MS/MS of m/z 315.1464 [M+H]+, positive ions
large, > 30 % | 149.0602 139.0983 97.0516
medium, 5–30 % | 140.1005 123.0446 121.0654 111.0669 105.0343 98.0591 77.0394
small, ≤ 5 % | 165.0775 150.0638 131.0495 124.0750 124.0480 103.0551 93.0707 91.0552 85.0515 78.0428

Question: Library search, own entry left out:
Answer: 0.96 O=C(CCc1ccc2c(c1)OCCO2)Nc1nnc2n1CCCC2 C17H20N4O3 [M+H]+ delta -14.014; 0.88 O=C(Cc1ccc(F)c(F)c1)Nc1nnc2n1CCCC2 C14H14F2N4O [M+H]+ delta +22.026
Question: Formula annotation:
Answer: C16H18N4O3
Question: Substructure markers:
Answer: 91.0552 = benzyl/tropylium; 77.0394 = phenyl
Question: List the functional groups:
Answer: amide, benzene ring
Question: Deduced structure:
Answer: O=C(Cc1ccc2c(c1)OCCO2)Nc1nnc2n1CCCC2
Question: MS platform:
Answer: Bruker timsTOF Pro 2
Question: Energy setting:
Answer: 60 eV
